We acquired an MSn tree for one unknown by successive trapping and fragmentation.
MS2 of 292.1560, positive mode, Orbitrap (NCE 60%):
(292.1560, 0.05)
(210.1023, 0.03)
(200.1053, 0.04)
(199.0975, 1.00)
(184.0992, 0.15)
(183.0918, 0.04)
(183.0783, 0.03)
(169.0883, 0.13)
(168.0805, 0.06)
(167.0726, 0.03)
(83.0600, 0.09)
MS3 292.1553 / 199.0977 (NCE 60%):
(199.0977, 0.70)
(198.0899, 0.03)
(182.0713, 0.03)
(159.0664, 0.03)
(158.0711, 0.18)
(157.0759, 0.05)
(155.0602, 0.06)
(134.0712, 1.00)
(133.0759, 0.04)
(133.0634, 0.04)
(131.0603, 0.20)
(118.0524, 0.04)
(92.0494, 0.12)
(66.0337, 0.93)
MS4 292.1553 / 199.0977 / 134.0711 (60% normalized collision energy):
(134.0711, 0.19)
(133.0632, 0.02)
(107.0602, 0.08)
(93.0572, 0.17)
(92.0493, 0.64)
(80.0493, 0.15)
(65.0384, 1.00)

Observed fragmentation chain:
C17H18N5+, minus C6H7N gives C11H11N4+
Note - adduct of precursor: [M+H]+. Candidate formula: C17H17N5. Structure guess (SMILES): Cc1cc(N)nc(Nc2ccc(Nc3ccccc3)cc2)n1.
